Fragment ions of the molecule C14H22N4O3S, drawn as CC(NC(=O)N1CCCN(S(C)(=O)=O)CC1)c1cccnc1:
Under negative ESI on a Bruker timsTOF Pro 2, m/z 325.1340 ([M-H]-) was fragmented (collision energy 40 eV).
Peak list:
178.0681 [3]
177.0705 [100] C6H13N2O2S-
147.0261 [6]
147.0189 [4]
145.0630 [3]
121.0196 [2]
120.0121 [55] C3H6NO2S-
105.9975 [10] C2H4NO2S-
93.9973 [41] CH4NO2S-
78.9865 [85] CH3O2S-
70.0679 [3] C4H8N-
63.9621 [10] O2S-
Collision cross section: 173.4
